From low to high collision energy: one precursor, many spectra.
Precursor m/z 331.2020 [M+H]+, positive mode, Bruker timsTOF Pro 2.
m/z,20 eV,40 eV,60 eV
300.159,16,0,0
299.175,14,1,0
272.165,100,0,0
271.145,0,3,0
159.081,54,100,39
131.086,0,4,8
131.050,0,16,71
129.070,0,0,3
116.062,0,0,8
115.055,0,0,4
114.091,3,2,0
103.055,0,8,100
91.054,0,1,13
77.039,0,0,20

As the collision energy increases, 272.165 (C17H22NO2+) gives way to 103.055 (C8H7+) as the dominant ion.
1. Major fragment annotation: 300.159 C18H22NO3+; 299.175 C18H23N2O2+; 272.165 C17H22NO2+; 159.081 C11H11O+; 131.050 C9H7O+; 103.055 C8H7+; 91.054 C7H7+; 77.039 C6H5+
2. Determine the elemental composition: C19H26N2O3
3. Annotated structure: CNC(=O)C1(COC)CCCN1C(=O)c1cccc(C2CCC2)c1
